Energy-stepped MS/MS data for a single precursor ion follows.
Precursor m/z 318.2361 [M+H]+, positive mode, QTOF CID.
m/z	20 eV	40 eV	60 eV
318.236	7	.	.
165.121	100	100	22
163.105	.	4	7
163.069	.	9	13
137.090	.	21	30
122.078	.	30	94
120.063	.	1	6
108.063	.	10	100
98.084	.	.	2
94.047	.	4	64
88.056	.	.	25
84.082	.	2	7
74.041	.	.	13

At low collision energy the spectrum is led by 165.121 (C7H15F2N2+); at high energy, 108.063 (C4H8F2N+) takes over.
Which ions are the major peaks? 165.121 C7H15F2N2+, 163.069 C6H9F2N2O+, 137.090 C5H11F2N2+, 122.078 C5H10F2N+, 108.063 C4H8F2N+, 94.047 C3H6F2N+, 88.056 C4H7FN+, 74.041 C3H5FN+. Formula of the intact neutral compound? C16H29F2N3O. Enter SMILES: CC1(C)CCCCC1NC(=O)N1CCCN(CC(F)F)CC1.
